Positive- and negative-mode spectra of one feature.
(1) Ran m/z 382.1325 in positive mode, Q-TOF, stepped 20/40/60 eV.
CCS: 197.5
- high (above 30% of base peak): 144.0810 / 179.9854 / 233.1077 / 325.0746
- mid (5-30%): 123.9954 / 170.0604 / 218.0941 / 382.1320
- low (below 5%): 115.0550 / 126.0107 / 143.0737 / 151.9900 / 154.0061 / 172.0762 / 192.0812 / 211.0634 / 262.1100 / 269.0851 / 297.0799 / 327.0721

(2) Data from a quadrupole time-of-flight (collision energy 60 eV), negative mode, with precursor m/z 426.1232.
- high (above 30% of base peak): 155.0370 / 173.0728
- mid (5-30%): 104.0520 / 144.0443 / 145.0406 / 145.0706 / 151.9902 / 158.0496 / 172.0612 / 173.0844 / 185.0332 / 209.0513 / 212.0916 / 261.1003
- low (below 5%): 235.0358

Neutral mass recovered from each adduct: 381.1252 from 382.1325 as [M+H]+, 381.1250 from 426.1232 as [M+HCOO]-.
formula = C21H20ClN3O2
fragments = from the [M+H]+ precursor, 325.0746 C18H14ClN2O2+; 233.1077 C16H13N2+; 179.9854 C8H3ClNO2+; 144.0810 C10H10N+; 123.9954 C6H3ClN+
smiles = Cn1cc(CC(=O)Nc2ccc(Cl)c(C(=O)NC3CC3)c2)c2ccccc21
